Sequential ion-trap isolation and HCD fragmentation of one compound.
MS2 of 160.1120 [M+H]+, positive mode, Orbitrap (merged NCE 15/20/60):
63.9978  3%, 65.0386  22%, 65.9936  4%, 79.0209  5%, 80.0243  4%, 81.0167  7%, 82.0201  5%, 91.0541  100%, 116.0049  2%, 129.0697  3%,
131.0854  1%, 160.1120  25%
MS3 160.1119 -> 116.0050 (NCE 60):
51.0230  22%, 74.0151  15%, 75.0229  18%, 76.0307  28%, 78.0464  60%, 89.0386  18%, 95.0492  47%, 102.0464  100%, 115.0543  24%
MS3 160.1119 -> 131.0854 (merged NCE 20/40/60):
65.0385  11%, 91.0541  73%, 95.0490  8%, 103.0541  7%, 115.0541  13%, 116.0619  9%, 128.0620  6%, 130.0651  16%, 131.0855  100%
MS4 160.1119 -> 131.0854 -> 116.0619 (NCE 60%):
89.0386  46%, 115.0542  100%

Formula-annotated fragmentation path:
C11H14N+ -(CH3N)-> C10H11+ -(CH3)-> C9H8+
{"formula": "C11H13N", "smiles": "C#CCN(C)Cc1ccccc1", "name": "pargyline"}
